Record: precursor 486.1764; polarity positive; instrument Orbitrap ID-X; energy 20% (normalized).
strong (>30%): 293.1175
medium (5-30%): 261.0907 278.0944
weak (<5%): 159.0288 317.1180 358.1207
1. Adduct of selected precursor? [M+NH4]+
2. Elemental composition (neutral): C25H24O9
3. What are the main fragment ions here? 293.1175 C19H17O3+, 261.0907 C18H13O2+
4. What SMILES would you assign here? COc1c(-c2ccccc2)cc(OC2OC(C(=O)O)C(O)C(O)C2O)c(-c2ccccc2)c1O
5. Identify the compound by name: Echoside B
6. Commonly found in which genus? Streptomyces
